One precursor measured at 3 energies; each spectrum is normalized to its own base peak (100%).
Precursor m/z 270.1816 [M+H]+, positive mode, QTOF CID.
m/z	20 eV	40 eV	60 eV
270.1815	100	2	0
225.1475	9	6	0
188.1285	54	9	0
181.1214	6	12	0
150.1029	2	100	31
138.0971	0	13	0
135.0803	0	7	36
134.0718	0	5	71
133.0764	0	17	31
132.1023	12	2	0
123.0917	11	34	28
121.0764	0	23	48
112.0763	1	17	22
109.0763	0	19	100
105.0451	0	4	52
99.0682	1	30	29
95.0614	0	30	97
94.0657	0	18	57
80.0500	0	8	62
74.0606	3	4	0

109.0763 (C6H9N2+) becomes the base peak at high energy, while 270.1815 (C13H24N3O3+) holds that role at low energy.
{"fragments": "188.1285 C9H18NO3+, 150.1029 C8H12N3+, 134.0718 C7H8N3+, 133.0764 C8H9N2+, 132.1023 C6H14NO2+, 123.0917 C7H11N2+, 121.0764 C7H9N2+, 112.0763 C6H10NO+", "formula": "C13H23N3O3", "smiles": "COCC(O)CN1CCOC(C)(c2cnn(C)c2)C1"}
